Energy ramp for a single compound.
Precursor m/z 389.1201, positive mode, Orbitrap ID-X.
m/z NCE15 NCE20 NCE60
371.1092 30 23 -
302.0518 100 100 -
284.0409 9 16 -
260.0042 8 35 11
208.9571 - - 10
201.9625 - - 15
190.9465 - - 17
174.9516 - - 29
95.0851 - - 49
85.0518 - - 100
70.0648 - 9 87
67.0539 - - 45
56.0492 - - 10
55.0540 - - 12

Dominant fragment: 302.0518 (C12H16NO4S2+) at low energy, 85.0518 (C4H7NO+) at high energy.
1. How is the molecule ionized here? [M+H]+
2. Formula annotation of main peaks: 371.1092 C16H23N2O4S2+; 302.0518 C12H16NO4S2+; 284.0409 C12H14NO3S2+; 260.0042 C9H10NO4S2+; 201.9625 C6H4NO3S2+; 174.9516 C5H3O3S2+; 95.0851 C7H11+; 85.0518 C4H7NO+
3. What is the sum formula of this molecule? C16H24N2O5S2
4. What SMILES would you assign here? CC(O)CC1CCCN1C(=O)c1sccc1S(=O)(=O)N1CCOCC1
